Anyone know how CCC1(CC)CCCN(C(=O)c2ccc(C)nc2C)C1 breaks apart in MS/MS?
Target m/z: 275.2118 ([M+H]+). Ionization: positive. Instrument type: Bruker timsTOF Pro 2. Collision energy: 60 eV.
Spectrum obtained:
strong (>30%): 77.039 [C6H5+] 106.066 [C7H8N+]
medium (5-30%): 79.055 [C6H7+] 91.042 [C6H5N+] 93.058 [C6H7N+] 108.081 [C7H10N+] 134.061 [C8H8NO+] 136.076 [C8H10NO+]
weak (<5%): 78.034 [C5H4N+] 80.050 [C5H6N+] 91.055 [C7H7+] 105.058 [C7H7N+] 116.050 [C8H6N+] 118.066 [C8H8N+]
